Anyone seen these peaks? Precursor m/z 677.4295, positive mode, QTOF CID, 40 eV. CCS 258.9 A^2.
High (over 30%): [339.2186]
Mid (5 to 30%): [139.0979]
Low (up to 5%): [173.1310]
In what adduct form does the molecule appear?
[2M+H]+
Elemental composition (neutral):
C20H26N4O
Parent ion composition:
C40H53N8O2+
Which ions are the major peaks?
339.2186 C20H27N4O+; 139.0979 C6H11N4+
Inferred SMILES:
C1CCn2c1nnc2CNC(=O)C1(c2ccccc2C)CCCCC1
